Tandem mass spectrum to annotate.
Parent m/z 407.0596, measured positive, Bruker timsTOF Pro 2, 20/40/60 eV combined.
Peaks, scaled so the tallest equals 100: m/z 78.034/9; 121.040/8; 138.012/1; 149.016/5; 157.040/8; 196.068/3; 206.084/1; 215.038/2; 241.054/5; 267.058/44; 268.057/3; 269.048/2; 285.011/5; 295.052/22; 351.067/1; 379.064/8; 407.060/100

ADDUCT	[M+H]+
FORMULA	C22H12ClFN2O3
SMILES	O=C1c2oc3ccc(F)cc3c(=O)c2C(c2ccc(Cl)cc2)N1c1ccccn1
